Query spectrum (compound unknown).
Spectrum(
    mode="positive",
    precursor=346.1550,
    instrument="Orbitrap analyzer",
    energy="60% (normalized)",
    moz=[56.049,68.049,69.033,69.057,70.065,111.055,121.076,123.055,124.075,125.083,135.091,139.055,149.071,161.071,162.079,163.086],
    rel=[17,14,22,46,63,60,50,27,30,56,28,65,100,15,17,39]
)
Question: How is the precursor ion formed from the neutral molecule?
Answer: [M+H]+
Question: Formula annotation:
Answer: C18H20FN3O3
Question: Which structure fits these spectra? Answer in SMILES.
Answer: Cc1ccc(=O)n(CC2CN(C(=O)C(C)Oc3ccccc3F)C2)n1
